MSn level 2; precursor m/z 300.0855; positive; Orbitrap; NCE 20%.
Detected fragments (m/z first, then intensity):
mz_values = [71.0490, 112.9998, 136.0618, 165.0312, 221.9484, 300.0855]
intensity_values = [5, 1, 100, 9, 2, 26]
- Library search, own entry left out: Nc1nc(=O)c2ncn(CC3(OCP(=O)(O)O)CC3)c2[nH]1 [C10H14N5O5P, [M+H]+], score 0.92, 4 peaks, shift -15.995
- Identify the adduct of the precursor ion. [M+H]+
- What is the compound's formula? C10H14N5O4P
- What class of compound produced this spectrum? Imidazopyrimidines / Purines and purine derivatives
- Which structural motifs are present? imidazole, pyrimidine
- Connectivity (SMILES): Nc1ncc2ncn(CC3(OCP(=O)(O)O)CC3)c2n1
- What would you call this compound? Besifovir
